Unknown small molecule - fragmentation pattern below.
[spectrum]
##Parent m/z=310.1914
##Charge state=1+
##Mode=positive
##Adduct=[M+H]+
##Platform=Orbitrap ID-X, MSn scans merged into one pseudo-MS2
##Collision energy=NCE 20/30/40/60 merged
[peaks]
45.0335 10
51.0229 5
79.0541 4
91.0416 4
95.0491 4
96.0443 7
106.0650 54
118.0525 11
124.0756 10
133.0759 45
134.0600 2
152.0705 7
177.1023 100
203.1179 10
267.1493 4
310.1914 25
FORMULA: C19H23N3O
SMILES: CCc1cccnc1C(=O)N1CCN(c2cccc(C)c2)CC1
